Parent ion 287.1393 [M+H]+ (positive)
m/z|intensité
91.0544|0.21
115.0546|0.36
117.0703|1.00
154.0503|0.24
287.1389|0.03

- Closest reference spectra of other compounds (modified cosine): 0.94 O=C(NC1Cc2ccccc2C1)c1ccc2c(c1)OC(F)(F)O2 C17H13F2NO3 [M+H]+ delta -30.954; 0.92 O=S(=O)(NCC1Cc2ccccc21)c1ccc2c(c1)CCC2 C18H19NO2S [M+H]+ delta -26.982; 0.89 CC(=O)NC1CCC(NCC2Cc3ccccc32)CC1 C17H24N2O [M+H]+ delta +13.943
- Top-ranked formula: C16H18N2O3
- Annotation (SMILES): O=C(CCN1C(=O)CCC1=O)NCC=Cc1ccccc1
- Instrument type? Bruker timsTOF Pro 2
- CE: stepped 20/40/60 eV
- Collision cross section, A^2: 167.8
